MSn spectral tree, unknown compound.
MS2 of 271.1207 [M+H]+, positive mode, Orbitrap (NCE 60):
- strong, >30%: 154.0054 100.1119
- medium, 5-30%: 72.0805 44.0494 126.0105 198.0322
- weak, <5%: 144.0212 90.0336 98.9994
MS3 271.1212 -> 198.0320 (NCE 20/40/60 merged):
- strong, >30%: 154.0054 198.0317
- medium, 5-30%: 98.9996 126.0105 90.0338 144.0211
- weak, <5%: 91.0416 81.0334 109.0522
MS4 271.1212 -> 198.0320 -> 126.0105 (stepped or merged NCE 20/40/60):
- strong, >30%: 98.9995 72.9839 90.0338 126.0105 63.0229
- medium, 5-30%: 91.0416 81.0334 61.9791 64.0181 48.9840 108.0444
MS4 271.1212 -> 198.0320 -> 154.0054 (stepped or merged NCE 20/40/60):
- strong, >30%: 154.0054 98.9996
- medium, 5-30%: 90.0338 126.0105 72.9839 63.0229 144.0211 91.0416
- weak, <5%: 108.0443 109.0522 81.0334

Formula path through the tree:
C13H20ClN2O2+ -(C4H11N)-> C9H9ClNO2+ -(C3H4O2)-> C6H5ClN+
C13H20ClN2O2+ -(C4H11N)-> C9H9ClNO2+ -(C2H4O)-> C7H5ClNO+
1. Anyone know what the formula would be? C13H19ClN2O2
2. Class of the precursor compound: Benzene and substituted derivatives / Benzoic acids and derivatives
3. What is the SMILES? C(=O)(OCCN(CC)CC)c1ccc(N)cc1Cl
4. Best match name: Chloroprocaine
